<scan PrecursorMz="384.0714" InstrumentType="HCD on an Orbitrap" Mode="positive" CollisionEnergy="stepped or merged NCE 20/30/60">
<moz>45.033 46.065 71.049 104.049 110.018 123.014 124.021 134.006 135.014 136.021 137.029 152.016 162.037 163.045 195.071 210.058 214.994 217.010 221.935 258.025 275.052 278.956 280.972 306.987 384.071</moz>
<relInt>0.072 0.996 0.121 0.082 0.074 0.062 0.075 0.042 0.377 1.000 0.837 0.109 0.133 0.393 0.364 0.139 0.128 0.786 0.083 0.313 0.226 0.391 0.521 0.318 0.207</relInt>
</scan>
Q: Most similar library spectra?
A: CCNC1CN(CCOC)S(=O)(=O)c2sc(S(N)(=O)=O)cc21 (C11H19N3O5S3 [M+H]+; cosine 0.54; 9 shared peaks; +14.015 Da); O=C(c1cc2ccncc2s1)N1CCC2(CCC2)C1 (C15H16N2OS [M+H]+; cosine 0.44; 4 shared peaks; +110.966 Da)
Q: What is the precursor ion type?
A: [M+H]+
Q: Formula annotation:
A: C12H21N3O5S3
Q: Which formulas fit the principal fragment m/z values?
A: 280.972 C7H9N2O4S3+; 217.010 C7H9N2O2S2+; 137.029 C7H7NS+; 136.021 C7H6NS+; 46.065 C2H8N+
Q: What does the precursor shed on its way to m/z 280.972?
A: C5H13NO
Q: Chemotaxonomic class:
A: Organoheterocyclic compounds > Thienothiazines
Q: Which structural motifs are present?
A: methoxy, secondary amine, sulfonamide, thiophene
Q: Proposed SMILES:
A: C(COC)CN1CC(NCC)c2cc(S(N)(=O)=O)sc2S1(=O)=O
Q: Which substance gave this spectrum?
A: Brinzolamide
